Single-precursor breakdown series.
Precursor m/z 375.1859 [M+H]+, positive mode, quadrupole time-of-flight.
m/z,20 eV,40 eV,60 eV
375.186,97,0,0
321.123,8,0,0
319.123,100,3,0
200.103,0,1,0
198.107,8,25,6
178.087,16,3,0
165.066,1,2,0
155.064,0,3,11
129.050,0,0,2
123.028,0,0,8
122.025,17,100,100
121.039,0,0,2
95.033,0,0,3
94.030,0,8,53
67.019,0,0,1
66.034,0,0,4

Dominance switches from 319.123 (C15H19N4O2S+) to 122.025 (C6H4NO2+) across the collision energy range.
Q: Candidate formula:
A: C19H26N4O2S
Q: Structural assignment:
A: Cc1nc(N2CCN(C(=O)c3cccnc3OCC(C)C)CC2)sc1C
